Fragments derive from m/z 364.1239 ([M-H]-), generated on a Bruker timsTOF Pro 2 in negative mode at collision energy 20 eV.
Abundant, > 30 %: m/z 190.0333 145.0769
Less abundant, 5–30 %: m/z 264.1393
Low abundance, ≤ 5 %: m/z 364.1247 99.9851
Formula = C19H19N5OS
Precursor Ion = C19H18N5OS-
Groups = lactam, thioether, benzene ring
Smiles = c1(C)cc(C)cc(-n2nnnc2SC2CCN(c3ccccc3)C2=O)c1
